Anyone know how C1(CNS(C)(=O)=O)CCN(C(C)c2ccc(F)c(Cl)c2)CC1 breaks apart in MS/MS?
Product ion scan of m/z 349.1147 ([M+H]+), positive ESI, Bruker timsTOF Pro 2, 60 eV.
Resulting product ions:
101.0391 / 100 [C8H5+] | 102.0468 / 55 [C8H6+] | 121.0454 / 54 [C8H6F+] | 157.0223 / 48 | 137.0159 / 40 | 122.0529 / 29 [C8H7F+] | 98.0969 / 27 [C6H12N+] | 75.0239 / 14 | 129.0455 / 12 | 96.0375 / 5 [C6H5F+] | 74.0161 / 4 | 95.0295 / 4 [C6H4F+] | 131.0065 / 2 [C6H5ClF+] | 91.0548 / 2 | 96.0818 / 2 [C6H10N+]
Ion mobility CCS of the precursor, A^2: 175.7
